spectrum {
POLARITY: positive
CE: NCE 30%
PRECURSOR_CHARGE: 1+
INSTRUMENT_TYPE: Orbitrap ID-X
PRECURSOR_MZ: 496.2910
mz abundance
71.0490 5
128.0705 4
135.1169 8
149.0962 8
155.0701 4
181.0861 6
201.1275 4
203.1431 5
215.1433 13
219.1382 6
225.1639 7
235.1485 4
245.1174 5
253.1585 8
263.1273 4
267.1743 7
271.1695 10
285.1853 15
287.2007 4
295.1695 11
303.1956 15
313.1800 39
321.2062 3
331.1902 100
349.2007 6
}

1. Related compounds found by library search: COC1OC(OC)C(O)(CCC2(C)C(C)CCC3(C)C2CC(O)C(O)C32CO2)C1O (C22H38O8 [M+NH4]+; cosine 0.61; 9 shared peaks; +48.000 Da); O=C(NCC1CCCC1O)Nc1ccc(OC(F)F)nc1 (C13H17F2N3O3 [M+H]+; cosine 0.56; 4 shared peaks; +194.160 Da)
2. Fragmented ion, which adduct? [M+NH4]+
3. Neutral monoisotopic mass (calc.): 478.2567
4. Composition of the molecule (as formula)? C26H38O8
5. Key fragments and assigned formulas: 331.1902 C20H27O4+, 313.1800 C20H25O3+, 303.1956 C19H27O3+
6. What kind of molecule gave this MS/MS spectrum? Organoheterocyclic compounds > Naphthopyrans
7. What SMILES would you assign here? CC(=O)OC1C(OC(=O)C(C)C)C2(C)OC3(CCC2(C)C2CCCC4(CO4)C12C)COC(=O)C3
